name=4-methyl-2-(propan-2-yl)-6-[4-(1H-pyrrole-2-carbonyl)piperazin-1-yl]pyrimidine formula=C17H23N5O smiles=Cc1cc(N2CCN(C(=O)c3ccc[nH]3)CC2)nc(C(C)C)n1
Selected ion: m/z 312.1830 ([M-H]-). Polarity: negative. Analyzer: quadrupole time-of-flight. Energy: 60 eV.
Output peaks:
150.102 -> 100 C8H12N3-
66.034 -> 18 C4H4N-
108.055 -> 13 C5H6N3-
Ion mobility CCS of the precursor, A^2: 189.1
